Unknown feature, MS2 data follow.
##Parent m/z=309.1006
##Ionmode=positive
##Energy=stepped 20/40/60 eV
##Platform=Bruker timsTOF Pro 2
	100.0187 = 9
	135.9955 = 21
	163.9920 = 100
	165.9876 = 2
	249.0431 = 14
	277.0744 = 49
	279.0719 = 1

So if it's [M+H]+, the molecule itself is 309.1006 - 1.0073 = 308.0933 Da.
Formula: C15H17ClN2O3, +1.8 ppm, RDBE 8 (one of 55 candidates at 10 ppm).
Product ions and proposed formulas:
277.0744 C14H14ClN2O2+, loss of methanol (CH4O)
249.0431 C12H10ClN2O2+, loss of C3H8O
163.9920 C8H3ClNO+, loss of C7H15NO2
135.9955 C7H3ClN+, loss of C8H15NO3
100.0187 C7H2N+, loss of C8H16ClNO3
Substructures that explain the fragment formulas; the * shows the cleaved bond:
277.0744 *CCC1COCCN1C(=O)c1cc(C#N)ccc1Cl
249.0431 *C1COCCN1C(=O)c1cc(C#N)ccc1Cl
163.9920 *C(=O)c1cc(C#N)ccc1Cl
135.9955 *c1cc(C#N)ccc1Cl
Taken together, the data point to COCCC1COCCN1C(=O)c1cc(C#N)ccc1Cl (C15H17ClN2O3).
